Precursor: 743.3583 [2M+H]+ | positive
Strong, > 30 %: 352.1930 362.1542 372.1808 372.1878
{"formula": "C19H22FN5O2", "instrument": "Bruker timsTOF Pro 2", "collision_energy": "20 eV", "ccs": "262.7"}
